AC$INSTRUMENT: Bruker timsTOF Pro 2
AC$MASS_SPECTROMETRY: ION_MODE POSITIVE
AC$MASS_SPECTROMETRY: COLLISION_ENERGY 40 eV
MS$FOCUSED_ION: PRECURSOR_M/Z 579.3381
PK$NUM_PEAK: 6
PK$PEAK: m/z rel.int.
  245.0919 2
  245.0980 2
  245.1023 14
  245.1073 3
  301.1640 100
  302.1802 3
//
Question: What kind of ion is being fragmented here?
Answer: [2M+Na]+
Question: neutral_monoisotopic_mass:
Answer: 278.1743
Question: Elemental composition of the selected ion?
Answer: C28H44N8NaO4+
Question: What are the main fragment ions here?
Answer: 301.1640 C14H22N4NaO2+; 245.1023 C12H13N4O2+
Question: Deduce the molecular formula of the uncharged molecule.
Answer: C14H22N4O2
Question: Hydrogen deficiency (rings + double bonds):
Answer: 6
Question: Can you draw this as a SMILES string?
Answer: Cc1cc(NC(=O)CNC(=O)C2CC2)n(C(C)(C)C)n1
